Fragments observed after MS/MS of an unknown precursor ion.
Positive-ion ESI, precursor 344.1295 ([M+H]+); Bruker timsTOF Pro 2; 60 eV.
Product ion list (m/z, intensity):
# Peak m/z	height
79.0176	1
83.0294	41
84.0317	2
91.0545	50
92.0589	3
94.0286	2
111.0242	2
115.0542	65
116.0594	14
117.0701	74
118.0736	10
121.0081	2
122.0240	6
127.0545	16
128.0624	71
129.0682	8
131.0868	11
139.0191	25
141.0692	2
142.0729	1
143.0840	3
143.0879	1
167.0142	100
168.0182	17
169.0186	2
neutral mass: 343.1220
precursor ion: C19H19FNO4+
fragments: 167.0142 C8H4FO3+; 128.0624 C10H8+; 117.0701 C9H9+
diagnostic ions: 91.0545 = benzyl/tropylium
formula: C19H18FNO4
rdbe: 11
groups: carboxylic acid; amide; benzene ring; aryl fluoride
smiles: c1(C2CC(NC(=O)c3ccc(C(=O)O)cc3F)CCO2)ccccc1
